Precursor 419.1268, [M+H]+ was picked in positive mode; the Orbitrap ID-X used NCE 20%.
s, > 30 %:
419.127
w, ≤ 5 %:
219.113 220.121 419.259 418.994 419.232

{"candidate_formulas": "C20H22N2O6S (-0.8 ppm), C12H25F2N6O2PS2 (+2.2 ppm), C21H18N6O2S (-4.0 ppm); 113 CHNOPSFCl formulas within 5 ppm", "formula": "C20H22N2O6S", "precursor_ion": "C20H23N2O6S+", "fragments": "219.113 C12H15N2O2+", "smiles": "COc1cc(NS(=O)(=O)c2ccc3c(c2)OCCO3)ccc1N1CCCCC1=O"}
